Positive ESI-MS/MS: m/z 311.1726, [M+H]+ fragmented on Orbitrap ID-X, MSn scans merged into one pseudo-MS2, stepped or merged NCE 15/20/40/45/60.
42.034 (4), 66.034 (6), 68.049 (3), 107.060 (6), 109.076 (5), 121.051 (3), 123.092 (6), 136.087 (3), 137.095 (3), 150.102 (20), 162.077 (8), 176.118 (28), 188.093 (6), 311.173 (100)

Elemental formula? C15H18N8. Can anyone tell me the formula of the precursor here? C15H19N8+. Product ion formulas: 176.118 C10H14N3+, 162.077 C7H8N5+, 150.102 C8H12N3+, 107.060 C6H7N2+, 66.034 C4H4N+. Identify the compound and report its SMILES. Cc1cc(N2CCN(c3ccc4nncn4n3)CC2)nc(C)n1.
